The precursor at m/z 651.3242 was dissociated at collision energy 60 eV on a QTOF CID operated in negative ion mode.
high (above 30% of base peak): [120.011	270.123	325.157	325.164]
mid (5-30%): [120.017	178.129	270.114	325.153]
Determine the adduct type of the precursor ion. [2M-H]-
What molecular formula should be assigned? C16H26N2O3S
Identify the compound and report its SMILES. C12CC3CC(C1)CC(C(=O)NCCS(=O)(=O)NC1CC1)(C3)C2
Proposed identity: N-[2-(cyclopropylsulfamoyl)ethyl]adamantane-1-carboxamide
